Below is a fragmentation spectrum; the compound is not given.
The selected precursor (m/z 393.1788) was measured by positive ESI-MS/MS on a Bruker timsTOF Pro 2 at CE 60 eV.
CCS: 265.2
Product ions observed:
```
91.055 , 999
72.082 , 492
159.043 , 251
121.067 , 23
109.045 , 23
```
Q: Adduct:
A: [M+H]+
Q: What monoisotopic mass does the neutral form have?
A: 392.1712
Q: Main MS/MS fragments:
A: 159.043 C8H6F3+, 72.082 C4H10N+
Q: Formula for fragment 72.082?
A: C4H10N+
Q: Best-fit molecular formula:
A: C21H23F3N2O2
Q: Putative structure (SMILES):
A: CC(C)C(NC(=O)Cc1ccccc1)C(=O)NCc1cccc(C(F)(F)F)c1
